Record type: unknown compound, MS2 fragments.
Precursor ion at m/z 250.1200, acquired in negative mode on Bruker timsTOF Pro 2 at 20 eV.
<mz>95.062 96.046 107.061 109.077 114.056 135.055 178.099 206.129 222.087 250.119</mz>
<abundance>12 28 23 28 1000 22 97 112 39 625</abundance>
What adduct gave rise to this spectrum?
[M-H]-
m/z 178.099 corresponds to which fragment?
C9H12N3O-
What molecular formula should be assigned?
C12H17N3O3
Structural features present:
carboxylic acid, amide, pyrazole
Canonical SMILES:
Cc1cc(C)nn1CC(=O)NC1(C(=O)O)CCC1
Name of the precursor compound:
1-[2-(3,5-dimethyl-1H-pyrazol-1-yl)acetamido]cyclobutane-1-carboxylic acid
